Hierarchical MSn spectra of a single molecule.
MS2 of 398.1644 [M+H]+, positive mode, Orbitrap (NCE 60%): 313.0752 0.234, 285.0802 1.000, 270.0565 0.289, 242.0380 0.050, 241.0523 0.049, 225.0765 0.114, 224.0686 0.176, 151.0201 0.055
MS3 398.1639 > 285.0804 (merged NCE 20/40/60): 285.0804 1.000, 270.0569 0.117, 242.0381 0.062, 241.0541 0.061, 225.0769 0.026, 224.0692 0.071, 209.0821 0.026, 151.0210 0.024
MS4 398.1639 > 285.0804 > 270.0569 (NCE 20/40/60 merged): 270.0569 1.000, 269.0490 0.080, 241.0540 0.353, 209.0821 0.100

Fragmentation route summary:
C20H24N5O2S+ -(C6H11NO)-> C14H13N4OS+ -(CH3)-> C13H10N4OS+
Suggest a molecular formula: C20H23N5O2S. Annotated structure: C1CCCN(C(=O)CSc2nnc(C)c3cnn(-c4ccccc4OC)c23)C1.
